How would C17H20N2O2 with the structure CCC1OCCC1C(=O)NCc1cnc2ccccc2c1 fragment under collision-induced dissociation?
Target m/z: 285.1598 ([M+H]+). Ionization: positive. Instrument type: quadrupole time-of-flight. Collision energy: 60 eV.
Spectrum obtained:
**tall (above 30% of base peak)** 115.054, 143.073 [C10H9N+], 142.065 [C10H8N+], 130.065 [C9H8N+]
**medium (5-30%)** 157.076 [C10H9N2+], 185.071 [C11H9N2O+], 117.058, 159.092 [C10H11N2+], 129.057 [C9H7N+], 140.050 [C10H6N+], 167.071, 132.082, 89.039
**short (below 5%)** 128.050 [C9H6N+], 156.069 [C10H8N2+], 103.055, 77.039 [C6H5+], 91.054 [C7H7+]
